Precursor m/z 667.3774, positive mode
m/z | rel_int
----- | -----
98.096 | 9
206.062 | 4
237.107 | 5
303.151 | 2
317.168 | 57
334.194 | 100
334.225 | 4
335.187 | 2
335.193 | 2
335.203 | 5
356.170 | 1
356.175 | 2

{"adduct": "[2M+H]+", "formula": "C18H24FN3O2", "smiles": "CN(C(=O)c1cc(N2CCCC2=O)ccc1F)C1CCC(N)CC1", "instrument": "Bruker timsTOF Pro 2", "collision_energy": "40 eV", "ccs": "260.9"}
